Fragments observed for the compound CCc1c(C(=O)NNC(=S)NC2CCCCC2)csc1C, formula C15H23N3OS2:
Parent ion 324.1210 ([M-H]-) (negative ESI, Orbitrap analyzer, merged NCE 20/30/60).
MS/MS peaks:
m/e                  RelativeIntensity    assignment
==============================================================
57.0090              73                   CHN2O-
71.9783              28                   CN2S-
123.0924             64
125.0427             23                   C7H9S-
154.0204             26                   C6H6N2OS-
155.0639             32                   C7H11N2S-
183.0589             1000                 C8H11N2OS-
225.0153             30                   C9H9N2OS2-
290.1325             39
324.1202             380                  C15H22N3OS2-
